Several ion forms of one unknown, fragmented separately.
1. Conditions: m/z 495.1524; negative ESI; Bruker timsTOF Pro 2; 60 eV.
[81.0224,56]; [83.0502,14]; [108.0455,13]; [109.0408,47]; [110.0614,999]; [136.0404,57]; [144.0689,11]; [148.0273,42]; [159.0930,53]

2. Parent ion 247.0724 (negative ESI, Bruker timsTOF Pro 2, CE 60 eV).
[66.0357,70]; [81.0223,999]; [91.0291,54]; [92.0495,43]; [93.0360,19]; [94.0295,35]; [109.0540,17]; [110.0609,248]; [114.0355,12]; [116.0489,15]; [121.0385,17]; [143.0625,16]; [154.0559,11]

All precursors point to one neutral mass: 248.0798 from 495.1524 as [2M-H]-; 248.0797 from 247.0724 as [M-H]-.
Question: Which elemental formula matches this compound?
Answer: C12H12N2O4
Question: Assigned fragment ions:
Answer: from the [2M-H]- precursor, 159.0930 C10H11N2-; 136.0404 C7H6NO2-; 110.0614 C6H8NO-; 109.0408 C5H5N2O-
Question: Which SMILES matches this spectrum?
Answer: Cc1oc(CNC(=O)c2ccc[nH]2)cc1C(=O)O
Question: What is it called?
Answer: 2-methyl-5-{[(1H-pyrrol-2-yl)formamido]methyl}furan-3-carboxylic acid
